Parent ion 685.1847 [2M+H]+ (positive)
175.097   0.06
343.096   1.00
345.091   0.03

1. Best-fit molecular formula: C17H15ClN4O2
2. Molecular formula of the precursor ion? C34H31Cl2N8O4+
3. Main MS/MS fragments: 343.096 C17H16ClN4O2+, 175.097 C9H11N4+
4. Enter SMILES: Cc1nc(-c2cccc(NC(=O)Cc3ccc(O)cc3Cl)c2)n[nH]1
5. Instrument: Bruker timsTOF Pro 2
6. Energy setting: 20/40/60 eV combined
7. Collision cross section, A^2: 252.8
